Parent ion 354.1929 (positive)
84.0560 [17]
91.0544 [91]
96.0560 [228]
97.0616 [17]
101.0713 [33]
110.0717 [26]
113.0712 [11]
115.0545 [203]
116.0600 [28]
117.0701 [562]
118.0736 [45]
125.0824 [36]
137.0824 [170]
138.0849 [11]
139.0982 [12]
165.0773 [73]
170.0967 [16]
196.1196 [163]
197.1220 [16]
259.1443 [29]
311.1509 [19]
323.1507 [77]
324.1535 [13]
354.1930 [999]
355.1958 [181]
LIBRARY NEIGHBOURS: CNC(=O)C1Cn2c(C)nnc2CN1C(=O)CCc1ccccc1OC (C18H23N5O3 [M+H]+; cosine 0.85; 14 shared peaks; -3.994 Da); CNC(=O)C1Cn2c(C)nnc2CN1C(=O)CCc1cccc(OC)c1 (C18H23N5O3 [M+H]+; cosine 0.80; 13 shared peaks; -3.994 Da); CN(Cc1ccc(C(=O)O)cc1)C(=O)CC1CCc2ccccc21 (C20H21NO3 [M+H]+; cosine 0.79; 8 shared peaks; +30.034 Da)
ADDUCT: [M+H]+
FORMULA: C19H23N5O2
FRAGMENTS: 117.0701 C9H9+, 115.0545 C9H7+, 96.0560 C4H6N3+
DIAGNOSTIC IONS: 91.0544 = benzyl/tropylium
SMILES: CNC(=O)C1Cn2c(C)nnc2CN1C(=O)CCC=Cc1ccccc1
INSTRUMENT: Bruker timsTOF Pro 2
COLLISION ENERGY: 20/40/60 eV combined
CCS: 178.2
